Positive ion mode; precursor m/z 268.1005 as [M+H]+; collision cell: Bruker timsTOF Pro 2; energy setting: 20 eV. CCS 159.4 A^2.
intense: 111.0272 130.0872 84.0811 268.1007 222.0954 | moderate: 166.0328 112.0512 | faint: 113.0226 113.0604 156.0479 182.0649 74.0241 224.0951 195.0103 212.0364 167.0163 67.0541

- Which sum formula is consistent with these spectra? C13H17NO3S
- What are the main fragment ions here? 222.0954 C12H16NOS+; 166.0328 C8H8NOS+; 130.0872 C6H12NO2+; 111.0272 C6H7S+; 84.0811 C5H10N+
- Annotated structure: Cc1ccc(CC(=O)NC(CC2CC2)C(=O)O)s1
- Known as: 3-cyclopropyl-2-[2-(5-methylthiophen-2-yl)acetamido]propanoic acid
